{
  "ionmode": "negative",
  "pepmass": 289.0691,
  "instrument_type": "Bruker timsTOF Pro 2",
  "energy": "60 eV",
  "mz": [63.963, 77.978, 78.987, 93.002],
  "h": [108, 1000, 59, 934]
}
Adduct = [M-H]-
Candidate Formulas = C11H15F5OS (0.0 ppm), C11H18N2O3S2 (+1.7 ppm), C16H15FO2S (-4.5 ppm), C11H21ClF2S2 (+7.8 ppm); 51 CHNOPSFCl formulas within 10 ppm
Formula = C11H18N2O3S2
Precursor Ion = C11H17N2O3S2-
Groups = sulfone; urea; thiophene
Name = 3-(2-methanesulfonylethyl)-1-methyl-1-[(3-methylthiophen-2-yl)methyl]urea
Smiles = Cc1ccsc1CN(C)C(=O)NCCS(C)(=O)=O
